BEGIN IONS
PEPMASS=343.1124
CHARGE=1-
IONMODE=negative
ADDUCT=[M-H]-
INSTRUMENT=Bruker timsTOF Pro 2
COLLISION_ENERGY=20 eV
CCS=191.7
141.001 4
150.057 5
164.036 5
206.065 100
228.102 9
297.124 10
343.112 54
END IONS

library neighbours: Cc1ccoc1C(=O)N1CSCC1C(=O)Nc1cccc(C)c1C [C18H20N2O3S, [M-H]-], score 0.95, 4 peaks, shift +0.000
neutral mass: 344.1195
candidate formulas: C10H22ClFN6O2S (-0.2 ppm), C18H20N2O3S (+0.6 ppm), C13H18F2N6OS (-9.9 ppm); 79 CHNOPSFCl formulas within 10 ppm
formula: C18H20N2O3S
precursor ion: C18H19N2O3S-
fragments: 297.124 C17H17N2O3-, 206.065 C11H12NOS-, 164.036 C8H6NO3-, 150.057 C8H8NO2-
smiles: Cc1ccc(NC(=O)C2CSCN2C(=O)c2occc2C)c(C)c1
